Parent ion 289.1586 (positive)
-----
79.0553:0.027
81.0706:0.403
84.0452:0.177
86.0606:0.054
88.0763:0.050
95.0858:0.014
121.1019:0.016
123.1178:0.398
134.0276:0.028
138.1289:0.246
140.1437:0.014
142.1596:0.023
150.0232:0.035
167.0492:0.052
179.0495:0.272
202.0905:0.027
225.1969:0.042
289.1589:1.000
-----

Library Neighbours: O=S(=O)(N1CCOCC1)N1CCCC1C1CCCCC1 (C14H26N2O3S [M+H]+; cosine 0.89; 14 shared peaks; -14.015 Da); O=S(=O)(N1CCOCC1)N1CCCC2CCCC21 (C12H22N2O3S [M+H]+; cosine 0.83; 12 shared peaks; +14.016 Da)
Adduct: [M+H]+
Neutral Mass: 288.1508
Formula: C13H24N2O3S
Fragments: 150.0232 C4H8NO3S+, 138.1289 C9H16N+, 123.1178 C9H15+, 88.0763 C4H10NO+, 86.0606 C4H8NO+, 84.0452 C4H6NO+, 81.0706 C6H9+
Rdbe: 3
Smiles: O=S(=O)(N1CCOCC1)N1CCCC1C1CCCC1
Instrument: Bruker timsTOF Pro 2
Collision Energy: 20 eV
Ccs: 162.3
